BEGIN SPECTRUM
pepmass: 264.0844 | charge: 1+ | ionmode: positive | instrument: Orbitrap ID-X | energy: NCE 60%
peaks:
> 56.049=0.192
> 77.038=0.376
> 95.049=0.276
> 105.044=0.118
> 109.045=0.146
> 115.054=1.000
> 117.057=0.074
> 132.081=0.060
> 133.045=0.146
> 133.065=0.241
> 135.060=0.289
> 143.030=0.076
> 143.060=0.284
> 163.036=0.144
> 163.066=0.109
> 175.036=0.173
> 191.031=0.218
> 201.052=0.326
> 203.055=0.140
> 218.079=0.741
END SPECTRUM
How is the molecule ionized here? [M+H]+
MolecularFormula: C11H12F3NO3
What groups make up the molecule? carboxylic acid, primary amine, benzene ring, trifluoromethyl
Compound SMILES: CC(N)(Cc1ccc(OC(F)(F)F)cc1)C(=O)O
